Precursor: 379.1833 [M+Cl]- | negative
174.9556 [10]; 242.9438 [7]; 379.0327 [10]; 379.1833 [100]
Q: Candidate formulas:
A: C15H26F2N6O (+0.8 ppm), C17H32N2O3S (+1.6 ppm), C22H29FO2 (-3.7 ppm), C13H31F2N4O2P (-4.0 ppm), C14H30F2N2O5 (+4.7 ppm); 12 CHNOPSFCl formulas within 5 ppm
Q: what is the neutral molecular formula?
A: C17H32N2O3S
Q: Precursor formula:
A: C17H32ClN2O3S-
Q: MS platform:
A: Orbitrap ID-X
Q: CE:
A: NCE 15
